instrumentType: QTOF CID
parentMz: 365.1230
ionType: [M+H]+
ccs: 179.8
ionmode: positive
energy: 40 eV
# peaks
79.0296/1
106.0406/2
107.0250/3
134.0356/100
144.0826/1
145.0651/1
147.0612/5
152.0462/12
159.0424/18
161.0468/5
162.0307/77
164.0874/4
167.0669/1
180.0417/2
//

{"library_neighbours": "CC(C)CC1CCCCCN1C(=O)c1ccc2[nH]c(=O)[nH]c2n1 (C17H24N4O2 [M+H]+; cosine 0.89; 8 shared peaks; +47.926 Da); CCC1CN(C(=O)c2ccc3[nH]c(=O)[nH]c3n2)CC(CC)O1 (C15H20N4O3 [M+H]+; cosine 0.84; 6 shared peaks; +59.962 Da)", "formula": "C17H15F3N4O2", "fragments": "164.0874 C10H11FN+; 162.0307 C7H4N3O2+; 159.0424 C8H6F3+", "rdbe": "11", "smiles": "CC(Cc1ccccc1C(F)(F)F)NC(=O)c1ccc2[nH]c(=O)[nH]c2n1", "name": "2-oxo-N-{1-[2-(trifluoromethyl)phenyl]propan-2-yl}-1H,2H,3H-imidazo[4,5-b]pyridine-5-carboxamide"}
